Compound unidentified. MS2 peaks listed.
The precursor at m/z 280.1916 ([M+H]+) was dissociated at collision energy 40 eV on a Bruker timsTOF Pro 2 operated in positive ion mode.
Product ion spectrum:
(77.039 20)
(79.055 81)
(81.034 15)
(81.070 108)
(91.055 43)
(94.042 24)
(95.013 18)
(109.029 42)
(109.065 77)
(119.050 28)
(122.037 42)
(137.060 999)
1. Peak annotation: 137.060 C8H9O2+; 122.037 C7H6O2+; 109.065 C7H9O+; 109.029 C6H5O2+; 91.055 C7H7+; 81.070 C6H9+; 79.055 C6H7+
2. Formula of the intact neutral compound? C16H25NO3
3. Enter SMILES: C1CC(COC)CCN(C(=O)c2ccoc2C(C)C)C1
